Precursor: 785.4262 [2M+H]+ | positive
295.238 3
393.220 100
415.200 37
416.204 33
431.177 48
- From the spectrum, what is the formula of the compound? C24H28N2O3
- MS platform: Bruker timsTOF Pro 2
- Energy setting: 40 eV
- CCS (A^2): 281.7
